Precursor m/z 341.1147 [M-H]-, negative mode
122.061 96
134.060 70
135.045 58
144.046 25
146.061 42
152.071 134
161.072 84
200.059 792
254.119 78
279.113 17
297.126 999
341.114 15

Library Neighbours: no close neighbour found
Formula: C18H18N2O5
Fragments: 297.126 C17H17N2O3-, 200.059 C11H8N2O2-, 161.072 C9H9N2O-, 152.071 C8H10NO2-, 146.061 C9H8NO-, 135.045 C8H7O2-, 134.060 C8H8NO-, 122.061 C7H8NO-
Neutral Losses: CO2 (carbon dioxide) to 297.126
Smiles: O=C(NC(C(=O)O)c1ccc2c(c1)CCO2)c1noc2c1CCCC2
Name: 2-(2,3-dihydro-1-benzofuran-5-yl)-2-[(4,5,6,7-tetrahydro-1,2-benzoxazol-3-yl)formamido]acetic acid
Instrument: Bruker timsTOF Pro 2
Collision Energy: 20 eV
Ccs: 193.1
